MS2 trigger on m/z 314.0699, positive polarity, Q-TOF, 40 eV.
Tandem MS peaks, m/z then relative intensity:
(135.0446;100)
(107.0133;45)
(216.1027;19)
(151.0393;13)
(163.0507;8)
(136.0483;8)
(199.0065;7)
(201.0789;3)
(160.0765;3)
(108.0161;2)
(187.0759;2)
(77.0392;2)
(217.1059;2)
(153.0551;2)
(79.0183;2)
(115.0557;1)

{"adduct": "[M+H]+", "formula": "C13H15NO6S", "groups": "carboxylic acid, sulfonamide, benzene ring, pyrrolidine", "smiles": "O=C(O)C1CCN(S(=O)(=O)c2ccc3c(c2)OCCO3)C1"}
